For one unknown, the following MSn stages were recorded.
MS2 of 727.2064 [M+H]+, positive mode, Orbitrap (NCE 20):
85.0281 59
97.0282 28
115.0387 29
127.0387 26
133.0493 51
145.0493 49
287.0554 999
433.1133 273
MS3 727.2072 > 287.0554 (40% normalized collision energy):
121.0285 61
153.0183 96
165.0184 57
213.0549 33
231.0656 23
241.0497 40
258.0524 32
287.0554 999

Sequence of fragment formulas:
C32H39O19+ -(C17H28O13)-> C15H11O6+
Q: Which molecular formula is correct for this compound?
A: C32H38O19
Q: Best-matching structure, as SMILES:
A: O1C(CO)C(OC2OC(CO)C(O)C(O)C2O)C(O)C1Oc1c(-c2ccc(O)cc2)oc2cc(OC3OC(C)C(O)C(O)C3O)cc(O)c2c1=O
